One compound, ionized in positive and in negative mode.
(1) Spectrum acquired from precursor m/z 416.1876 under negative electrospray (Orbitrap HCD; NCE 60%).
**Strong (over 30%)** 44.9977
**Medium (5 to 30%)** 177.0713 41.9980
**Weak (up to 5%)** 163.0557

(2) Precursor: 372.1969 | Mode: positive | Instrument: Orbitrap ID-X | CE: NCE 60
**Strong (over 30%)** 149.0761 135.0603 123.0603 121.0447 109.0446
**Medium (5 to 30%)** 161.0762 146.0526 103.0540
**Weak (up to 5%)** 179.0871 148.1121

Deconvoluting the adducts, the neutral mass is 371.1894 from 416.1876 as [M+HCOO]-; 371.1896 from 372.1969 as [M+H]+.
{"formula": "C22H26FNO3", "fragments": "from the [M+HCOO]- precursor, 41.9980 CNO-", "smiles": "O=C(NCC(O)c1cc(C)cc(C)c1)C1(c2ccc(F)cc2)CCOCC1"}
